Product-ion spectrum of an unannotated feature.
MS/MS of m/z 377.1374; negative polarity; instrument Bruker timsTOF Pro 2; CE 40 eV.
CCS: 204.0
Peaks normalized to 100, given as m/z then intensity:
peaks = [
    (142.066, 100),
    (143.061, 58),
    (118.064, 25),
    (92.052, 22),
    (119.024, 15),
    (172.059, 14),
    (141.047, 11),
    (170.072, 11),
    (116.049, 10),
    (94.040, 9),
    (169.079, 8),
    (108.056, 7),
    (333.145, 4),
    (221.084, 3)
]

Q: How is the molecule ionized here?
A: [M-H]-
Q: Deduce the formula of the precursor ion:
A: C19H17N6O3-
Q: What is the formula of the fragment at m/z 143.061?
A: C9H7N2-
Q: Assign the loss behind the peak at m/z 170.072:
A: C9H9N3O3
Q: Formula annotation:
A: C19H18N6O3
Q: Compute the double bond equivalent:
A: 14
Q: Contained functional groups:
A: carboxylic acid, amide, benzene ring, piperazine, pyrazole, pyrimidine
Q: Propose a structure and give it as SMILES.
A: O=C(O)c1cc(C(=O)N2CCN(c3ncccn3)CC2)n(-c2ccccc2)n1
